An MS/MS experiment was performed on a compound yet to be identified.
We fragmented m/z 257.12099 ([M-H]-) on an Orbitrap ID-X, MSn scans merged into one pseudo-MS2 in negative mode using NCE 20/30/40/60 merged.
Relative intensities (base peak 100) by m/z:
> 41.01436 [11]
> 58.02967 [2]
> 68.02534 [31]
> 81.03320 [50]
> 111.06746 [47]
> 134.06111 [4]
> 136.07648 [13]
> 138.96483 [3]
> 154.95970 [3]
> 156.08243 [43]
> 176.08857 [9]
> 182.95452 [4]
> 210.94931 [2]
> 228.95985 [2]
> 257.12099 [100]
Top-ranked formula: C11H16F2N4O. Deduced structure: C1(F)(F)CCC(C(=O)N(C)Cc2ncn[nH]2)CC1. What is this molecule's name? 4,4-difluoro-N-methyl-N-[(4H-1,2,4-triazol-3-yl)methyl]cyclohexane-1-carboxamide.
